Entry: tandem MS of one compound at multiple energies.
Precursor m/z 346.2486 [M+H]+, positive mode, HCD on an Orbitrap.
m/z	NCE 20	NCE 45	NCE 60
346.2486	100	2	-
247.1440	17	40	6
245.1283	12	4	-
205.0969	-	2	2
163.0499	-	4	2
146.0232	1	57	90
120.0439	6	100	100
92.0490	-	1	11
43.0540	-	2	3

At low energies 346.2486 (C20H32N3O2+) dominates the spectrum; 120.0439 (C7H6NO+) does so at high energies.
- Empirical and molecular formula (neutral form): C20H31N3O2
- Putative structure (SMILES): CCCN(CCC)C(=O)c1ccc(NC(=O)NC2CCCCC2)cc1
